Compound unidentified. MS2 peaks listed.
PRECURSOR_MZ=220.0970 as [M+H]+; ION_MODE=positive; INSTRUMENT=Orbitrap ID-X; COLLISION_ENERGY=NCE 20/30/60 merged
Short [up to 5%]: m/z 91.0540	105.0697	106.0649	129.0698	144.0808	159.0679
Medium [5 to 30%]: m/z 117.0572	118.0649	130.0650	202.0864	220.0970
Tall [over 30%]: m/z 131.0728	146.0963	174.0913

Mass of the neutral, [M+H]+ basis: 220.0970 - 1.0073 = 219.0897 Da
Formula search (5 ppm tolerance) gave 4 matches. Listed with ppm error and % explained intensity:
C12H13NO3 +0.8 ppm, 100%
C10H15F2NS +1.8 ppm, 3%
C9H14FNO4 -4.4 ppm, 0%
C7H14ClN5O +4.7 ppm, 1%
Flag: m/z 174.0913 has no C10H15F2NS-derived formula; C12H13NO3 gives C11H12NO+.
Note: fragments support C12H13NO3 best. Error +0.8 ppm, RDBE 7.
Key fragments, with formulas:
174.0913 C11H12NO+, loss of formic acid (or H2O + CO) (CH2O2)
146.0963 C10H12N+, loss of C2H2O3
131.0728 C9H9N+, loss of C3H5O3
130.0650 C9H8N+, loss of C3H6O3
118.0649 C8H8N+, loss of C4H6O3
The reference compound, O=C(O)CN1C(=O)CCCc2ccccc21, has the formula C12H13NO3.
